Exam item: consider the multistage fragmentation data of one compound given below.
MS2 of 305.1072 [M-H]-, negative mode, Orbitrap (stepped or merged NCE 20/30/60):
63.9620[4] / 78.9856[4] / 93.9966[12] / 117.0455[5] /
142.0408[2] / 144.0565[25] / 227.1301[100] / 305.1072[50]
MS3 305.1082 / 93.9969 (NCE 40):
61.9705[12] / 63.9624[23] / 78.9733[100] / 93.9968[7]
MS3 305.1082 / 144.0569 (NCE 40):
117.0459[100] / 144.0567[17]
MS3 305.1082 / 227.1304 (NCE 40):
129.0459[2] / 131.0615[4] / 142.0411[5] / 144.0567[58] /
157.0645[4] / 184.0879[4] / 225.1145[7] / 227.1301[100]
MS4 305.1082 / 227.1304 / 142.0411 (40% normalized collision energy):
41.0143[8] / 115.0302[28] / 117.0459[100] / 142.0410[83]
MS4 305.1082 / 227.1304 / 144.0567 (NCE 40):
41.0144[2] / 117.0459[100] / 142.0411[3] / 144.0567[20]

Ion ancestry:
C14H17N4O2S-, minus C13H13N3 gives CH4NO2S-
C14H17N4O2S-, minus C6H11NO2S gives C8H6N3-
C14H17N4O2S-, minus CH2O2S gives C13H15N4-, minus C5H11N gives C8H4N3-
C14H17N4O2S-, minus CH2O2S gives C13H15N4-, minus C5H9N gives C8H6N3-
What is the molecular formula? C14H18N4O2S. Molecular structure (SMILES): S(C)(=O)(=O)N1CCC(CNc2ncnc3ccccc23)C1.
